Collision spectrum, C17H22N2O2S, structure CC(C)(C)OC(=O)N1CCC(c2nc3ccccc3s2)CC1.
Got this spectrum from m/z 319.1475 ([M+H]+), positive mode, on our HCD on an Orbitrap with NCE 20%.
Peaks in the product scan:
LARGE	263.0850 [C13H15N2O2S+] / 245.0744 [C13H13N2OS+]
MEDIUM	219.0952 [C12H15N2S+]
SMALL	180.9843
